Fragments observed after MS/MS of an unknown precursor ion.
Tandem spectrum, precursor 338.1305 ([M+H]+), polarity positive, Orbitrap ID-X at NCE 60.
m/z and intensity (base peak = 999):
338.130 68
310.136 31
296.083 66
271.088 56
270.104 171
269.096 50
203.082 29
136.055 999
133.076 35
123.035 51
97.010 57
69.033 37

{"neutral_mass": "337.1227", "precursor_ion": "C19H17FN3O2+", "fragments": "296.083 C16H11FN3O2+; 270.104 C15H13FN3O+; 69.033 C4H5O+", "formula": "C19H16FN3O2", "rdbe": "13", "groups": "amide, benzene ring, pyrimidine, aryl fluoride", "smiles": "Cc1nc2ccc(NC(=O)C3CC3)cc2c(=O)n1-c1ccc(F)cc1"}
